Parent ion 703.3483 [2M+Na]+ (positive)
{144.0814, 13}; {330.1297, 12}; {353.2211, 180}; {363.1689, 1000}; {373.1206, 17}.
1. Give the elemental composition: C20H24N2O3
2. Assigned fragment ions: 363.1689 C20H24N2NaO3+
3. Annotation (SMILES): O=C(CN1C(=O)CC2(CCc3ccccc32)C1=O)N1CCCCCC1
4. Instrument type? Bruker timsTOF Pro 2
5. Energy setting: 60 eV
6. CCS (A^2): 259.0
